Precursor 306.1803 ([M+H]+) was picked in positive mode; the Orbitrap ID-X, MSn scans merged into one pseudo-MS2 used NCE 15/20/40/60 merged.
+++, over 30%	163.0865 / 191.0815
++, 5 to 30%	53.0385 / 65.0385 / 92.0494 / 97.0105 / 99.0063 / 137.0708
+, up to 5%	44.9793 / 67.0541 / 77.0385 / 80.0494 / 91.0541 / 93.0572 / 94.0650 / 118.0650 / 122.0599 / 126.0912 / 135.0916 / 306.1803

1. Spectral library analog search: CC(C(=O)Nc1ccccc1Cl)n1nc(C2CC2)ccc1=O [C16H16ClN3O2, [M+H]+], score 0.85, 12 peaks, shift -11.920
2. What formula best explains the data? C16H23N3O3
3. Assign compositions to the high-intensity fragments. 191.0815 C10H11N2O2+, 163.0865 C9H11N2O+, 137.0708 C7H9N2O+, 94.0650 C6H8N+, 92.0494 C6H6N+, 65.0385 C5H5+, 53.0385 C4H5+
4. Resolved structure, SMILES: C1CC(CNC(=O)C(C)n2nc3c(cc2=O)CCC3)CCO1
